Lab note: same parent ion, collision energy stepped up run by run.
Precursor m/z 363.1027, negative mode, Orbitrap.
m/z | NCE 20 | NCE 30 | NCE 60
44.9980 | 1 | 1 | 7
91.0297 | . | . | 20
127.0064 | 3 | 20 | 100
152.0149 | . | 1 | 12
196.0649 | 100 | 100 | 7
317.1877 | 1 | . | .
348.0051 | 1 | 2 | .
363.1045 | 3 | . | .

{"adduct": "[M-H]-", "formula": "C17H18ClFN4O2", "smiles": "c1(NC(=O)N2CCN(c3ccncc3Cl)CC2)ccc(OC)c(F)c1"}
